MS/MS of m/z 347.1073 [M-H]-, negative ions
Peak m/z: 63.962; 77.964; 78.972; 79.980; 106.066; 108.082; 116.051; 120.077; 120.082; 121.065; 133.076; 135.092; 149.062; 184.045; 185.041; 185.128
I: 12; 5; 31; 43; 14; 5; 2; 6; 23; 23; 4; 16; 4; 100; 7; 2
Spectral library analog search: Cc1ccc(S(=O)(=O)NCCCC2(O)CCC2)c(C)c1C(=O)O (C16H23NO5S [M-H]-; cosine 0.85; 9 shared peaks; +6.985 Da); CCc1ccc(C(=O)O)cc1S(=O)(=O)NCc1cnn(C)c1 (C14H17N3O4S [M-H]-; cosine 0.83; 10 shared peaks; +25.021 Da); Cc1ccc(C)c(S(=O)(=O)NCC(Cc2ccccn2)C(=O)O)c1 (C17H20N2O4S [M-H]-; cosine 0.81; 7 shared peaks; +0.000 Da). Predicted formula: C17H20N2O4S. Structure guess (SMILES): CCc1cccnc1CNS(=O)(=O)c1cc(C(=O)O)cc(C)c1C. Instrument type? Bruker timsTOF Pro 2. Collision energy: 60 eV. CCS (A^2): 195.7.
